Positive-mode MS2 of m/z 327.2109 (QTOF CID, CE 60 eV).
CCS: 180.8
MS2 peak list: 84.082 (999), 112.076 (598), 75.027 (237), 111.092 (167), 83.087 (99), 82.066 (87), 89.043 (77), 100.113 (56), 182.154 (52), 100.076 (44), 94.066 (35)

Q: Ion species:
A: [M+H]+
Q: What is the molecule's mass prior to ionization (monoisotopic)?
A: 326.2028
Q: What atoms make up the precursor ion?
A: C17H31N2O2S+
Q: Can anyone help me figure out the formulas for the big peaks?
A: 112.076 C6H10NO+; 84.082 C5H10N+; 75.027 C3H7S+
Q: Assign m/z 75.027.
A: C3H7S+
Q: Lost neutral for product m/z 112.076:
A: C11H21NOS
Q: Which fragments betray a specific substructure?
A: 84.082 = tetrahydropyridinium (piperidine type)
Q: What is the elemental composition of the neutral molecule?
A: C17H30N2O2S
Q: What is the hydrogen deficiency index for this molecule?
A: 4
Q: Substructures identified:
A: amide; thioether; piperidine
Q: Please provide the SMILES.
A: CSC(C)CC(=O)N1CCCC(C(=O)NC2CCCCC2)C1
Q: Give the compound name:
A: N-cyclohexyl-1-[3-(methylsulfanyl)butanoyl]piperidine-3-carboxamide
